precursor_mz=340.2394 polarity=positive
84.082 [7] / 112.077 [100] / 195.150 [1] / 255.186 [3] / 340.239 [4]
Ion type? [M+H]+. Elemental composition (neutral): C21H29N3O. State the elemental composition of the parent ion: C21H30N3O+. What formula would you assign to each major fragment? 112.077 C6H10NO+, 84.082 C5H10N+. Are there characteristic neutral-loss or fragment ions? 84.082 = tetrahydropyridinium (piperidine type). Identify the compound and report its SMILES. CCc1cccc2c(C3CCN(CCN4CCCC4=O)CC3)c[nH]c12. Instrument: Bruker timsTOF Pro 2. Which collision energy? 40 eV. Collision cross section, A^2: 192.3.
